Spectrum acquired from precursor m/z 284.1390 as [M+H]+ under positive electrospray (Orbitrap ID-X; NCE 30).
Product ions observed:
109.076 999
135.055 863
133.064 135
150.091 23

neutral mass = 283.1321
precursor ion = C16H18N3O2+
formula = C16H17N3O2
smiles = c12ccccc1CC(O)C2NC(=O)Nc1ccncc1C
